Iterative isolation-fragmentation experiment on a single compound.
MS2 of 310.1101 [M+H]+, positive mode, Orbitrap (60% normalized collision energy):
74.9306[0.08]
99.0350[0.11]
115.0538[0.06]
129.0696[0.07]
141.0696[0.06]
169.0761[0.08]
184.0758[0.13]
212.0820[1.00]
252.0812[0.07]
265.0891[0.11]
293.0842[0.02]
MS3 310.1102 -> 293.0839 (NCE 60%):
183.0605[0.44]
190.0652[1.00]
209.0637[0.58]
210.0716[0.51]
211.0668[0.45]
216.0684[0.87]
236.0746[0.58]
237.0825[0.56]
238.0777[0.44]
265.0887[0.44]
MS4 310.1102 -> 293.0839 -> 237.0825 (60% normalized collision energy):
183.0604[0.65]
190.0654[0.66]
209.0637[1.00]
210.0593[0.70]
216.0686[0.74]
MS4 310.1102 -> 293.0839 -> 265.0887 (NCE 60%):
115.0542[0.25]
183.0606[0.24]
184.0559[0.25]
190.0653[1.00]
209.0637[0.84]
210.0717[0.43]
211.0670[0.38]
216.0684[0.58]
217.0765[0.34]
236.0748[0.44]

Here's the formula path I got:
C16H13FN5O+ -(H3N)-> C16H10FN4O+ -(CN2O)-> C15H10FN2+
C16H13FN5O+ -(H3N)-> C16H10FN4O+ -(CO)-> C15H10FN4+
{"formula": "C16H12FN5O", "smiles": "CC1(c2ncncc2F)NC(=O)c2cc(-c3cn[nH]c3)ccc21"}
